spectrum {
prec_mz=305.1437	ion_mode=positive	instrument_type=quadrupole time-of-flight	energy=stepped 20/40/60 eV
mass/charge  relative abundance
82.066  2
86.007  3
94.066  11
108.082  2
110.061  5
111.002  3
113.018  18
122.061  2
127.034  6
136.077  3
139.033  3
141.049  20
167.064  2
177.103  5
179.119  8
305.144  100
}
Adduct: [M+H]+. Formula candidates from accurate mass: C15H20N4OS (+2.1 ppm), C13H22FN2O3P (+4.0 ppm), C10H20F4N4S (+6.4 ppm), C16H21N2O2P (+7.8 ppm); 32 CHNOPSFCl formulas within 10 ppm. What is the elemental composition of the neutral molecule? C15H20N4OS. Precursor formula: C15H21N4OS+. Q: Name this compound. 1-methyl-4-{[4-(1,3-thiazol-2-yl)-1,4-diazepan-1-yl]methyl}-1,2-dihydropyridin-2-one. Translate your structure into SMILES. Cn1ccc(CN2CCCN(c3nccs3)CC2)cc1=O.
